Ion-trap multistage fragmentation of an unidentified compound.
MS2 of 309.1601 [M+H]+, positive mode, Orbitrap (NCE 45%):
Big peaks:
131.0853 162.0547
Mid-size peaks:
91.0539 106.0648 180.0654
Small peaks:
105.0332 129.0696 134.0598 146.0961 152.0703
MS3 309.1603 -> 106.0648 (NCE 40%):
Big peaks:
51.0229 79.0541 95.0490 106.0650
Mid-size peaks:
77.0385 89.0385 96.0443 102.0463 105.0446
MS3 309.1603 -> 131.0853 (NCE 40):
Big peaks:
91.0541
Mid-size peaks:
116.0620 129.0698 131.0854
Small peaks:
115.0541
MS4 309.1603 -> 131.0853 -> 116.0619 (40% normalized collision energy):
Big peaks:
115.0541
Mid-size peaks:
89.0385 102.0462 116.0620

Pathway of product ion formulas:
C19H21N2O2+ -(C12H13NO2)-> C7H8N+
C19H21N2O2+ -(C9H10N2O2)-> C10H11+ -(CH3)-> C9H8+
Question: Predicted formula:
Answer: C19H20N2O2
Question: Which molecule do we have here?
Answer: 8-(3-phenylpyrrolidine-1-carbonyl)-3,4-dihydro-2H-1,4-benzoxazine
Question: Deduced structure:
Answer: c1(C2CCN(C(=O)c3cccc4c3OCCN4)C2)ccccc1
